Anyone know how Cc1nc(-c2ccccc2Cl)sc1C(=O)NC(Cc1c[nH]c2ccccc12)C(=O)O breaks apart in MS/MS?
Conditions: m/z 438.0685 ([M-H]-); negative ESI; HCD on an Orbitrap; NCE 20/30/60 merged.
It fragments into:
41.9979 20 CNO-
70.9953 100
116.0496 5 C8H6N-
142.0650 5
157.0758 5 C10H9N2-
183.0549 7
185.0705 30
207.9977 38
229.0601 7 C12H9N2O3-
265.0188 9
309.0085 8
438.0661 16 C22H17ClN3O3S-
